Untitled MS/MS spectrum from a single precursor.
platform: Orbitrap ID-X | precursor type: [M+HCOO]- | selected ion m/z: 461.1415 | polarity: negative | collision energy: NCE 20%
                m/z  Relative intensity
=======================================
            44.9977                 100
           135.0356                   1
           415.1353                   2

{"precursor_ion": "C20H22FN6O4S-", "formula": "C19H21FN6O2S", "rdbe": "12", "groups": "tertiary amine; sulfonamide; benzene ring; piperazine; aryl fluoride", "smiles": "O=S(=O)(Cc1ccccc1)N1CCN(Cc2nnnn2-c2cccc(F)c2)CC1"}
